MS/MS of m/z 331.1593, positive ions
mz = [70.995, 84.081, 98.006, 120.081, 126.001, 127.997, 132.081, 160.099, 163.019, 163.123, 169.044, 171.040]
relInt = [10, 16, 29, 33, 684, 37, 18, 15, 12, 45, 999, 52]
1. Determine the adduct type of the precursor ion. [M+H]+
2. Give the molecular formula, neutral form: C17H22N4OS
3. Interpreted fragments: 169.044 C7H9N2OS+, 163.123 C10H15N2+, 126.001 C5H4NOS+
4. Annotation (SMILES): Cc1ncsc1C(=O)NCCN1CCN(c2ccccc2)CC1
5. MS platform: Bruker timsTOF Pro 2
6. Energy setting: 40 eV
7. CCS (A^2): 183.2
